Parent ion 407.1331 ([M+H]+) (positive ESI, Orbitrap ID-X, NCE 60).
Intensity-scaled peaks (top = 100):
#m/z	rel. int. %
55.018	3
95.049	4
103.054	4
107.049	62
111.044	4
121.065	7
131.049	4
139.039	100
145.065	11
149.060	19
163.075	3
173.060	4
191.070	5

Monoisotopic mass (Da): 406.1264
Suggest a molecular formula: C20H22O9
Motif-indicating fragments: 107.049 = hydroxybenzyl
What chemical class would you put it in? Phenylpropanoids and polyketides > Flavonoids > Flavonoid glycosides
Compound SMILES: OCC1OC(Oc2cc(O)c3c(c2)OC(c2ccc(O)cc2)C(O)C3)C(O)C1O
